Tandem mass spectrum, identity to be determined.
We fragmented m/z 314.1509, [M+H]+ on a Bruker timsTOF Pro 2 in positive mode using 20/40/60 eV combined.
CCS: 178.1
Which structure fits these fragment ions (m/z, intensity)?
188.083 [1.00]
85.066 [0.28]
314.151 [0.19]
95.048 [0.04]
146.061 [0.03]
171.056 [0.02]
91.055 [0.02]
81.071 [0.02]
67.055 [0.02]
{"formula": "C17H19N3O3", "smiles": "O=C(CC1CCCCO1)Nc1ncc(Oc2ccccc2)cn1"}
